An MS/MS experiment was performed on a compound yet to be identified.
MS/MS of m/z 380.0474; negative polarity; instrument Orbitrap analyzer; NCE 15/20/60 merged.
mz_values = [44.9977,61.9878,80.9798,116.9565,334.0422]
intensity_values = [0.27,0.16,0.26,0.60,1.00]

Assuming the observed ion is [M+HCOO]-, M is 380.0474 - 44.9982 = 335.0492 Da.
Formula: C15H14ClN3O2S, -1.0 ppm, RDBE 10 (one of 47 candidates at 5 ppm).
Fragment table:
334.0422 C15H13ClN3O2S-, loss of formic acid from the adduct (CH2O2)
116.9565 C4H2ClS-, loss of C12H13N3O4
80.9798 C4HS-, loss of C12H14ClN3O4
For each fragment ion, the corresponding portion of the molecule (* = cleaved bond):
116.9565 *c1ccc(Cl)s1
80.9798 *c1ccc(*)s1
It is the C15H14ClN3O2S compound drawn as c1cc(Cl)sc1C(=O)NCCc1nc(-c2ccco2)cn1C.
